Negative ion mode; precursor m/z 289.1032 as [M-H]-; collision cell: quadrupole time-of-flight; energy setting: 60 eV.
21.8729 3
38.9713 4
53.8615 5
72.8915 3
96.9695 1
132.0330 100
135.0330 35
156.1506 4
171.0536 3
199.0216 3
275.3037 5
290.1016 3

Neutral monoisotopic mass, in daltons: 290.1103
Neutral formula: C10H13F3N6O
Best-matching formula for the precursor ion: C10H12F3N6O-
Molecular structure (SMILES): CC1=C(C(=O)NCCC(F)(F)F)Cn2nnnc2N1C
Which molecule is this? 4,5-dimethyl-N-(3,3,3-trifluoropropyl)-4H,7H-[1,2,3,4]tetrazolo[1,5-a]pyrimidine-6-carboxamide
